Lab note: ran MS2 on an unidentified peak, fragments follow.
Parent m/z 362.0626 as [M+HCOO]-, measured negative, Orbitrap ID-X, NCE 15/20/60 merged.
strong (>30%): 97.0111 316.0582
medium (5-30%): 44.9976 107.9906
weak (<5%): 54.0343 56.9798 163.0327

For [M+HCOO]- the neutral molecule weighs 362.0626 - 44.9982 = 317.0644.
My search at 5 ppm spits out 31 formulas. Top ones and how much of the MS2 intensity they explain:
C15H15N3OS2 -4.0 ppm, 100%
C9H14F3N3O4S -4.1 ppm, 98%
C7H17ClFN7S2 -4.9 ppm, 95%
Tie-break: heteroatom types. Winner C15H15N3OS2 (-4.0 ppm, RDBE 10); runner-up C9H14F3N3O4S needs more element kinds.
Can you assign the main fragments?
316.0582 C15H14N3OS2-, loss of formic acid from the adduct (CH2O2)
163.0327 C8H7N2S-, loss of C8H9NO3S
107.9906 C5H2NS-, loss of C11H14N2O3S
97.0111 C5H5S-, loss of C11H11N3O3S
Fragment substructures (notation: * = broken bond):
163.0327 *c1cc(-c2cccs2)nn1C
97.0111 *c1cc(C)cs1
So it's Cc1csc(C(=O)NCc2cc(-c3cccs3)nn2C)c1, which fits C15H15N3OS2.
